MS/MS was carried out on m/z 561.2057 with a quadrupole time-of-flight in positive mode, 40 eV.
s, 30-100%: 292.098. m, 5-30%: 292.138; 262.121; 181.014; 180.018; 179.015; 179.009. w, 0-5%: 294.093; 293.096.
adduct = [2M+Na]+
formula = C13H19NO3S
fragments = 292.098 C13H19NNaO3S+, 179.015 C9H7O2S+
smiles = C(=O)(Cc1ccc(C)s1)NC(C(=O)O)C(C)CC
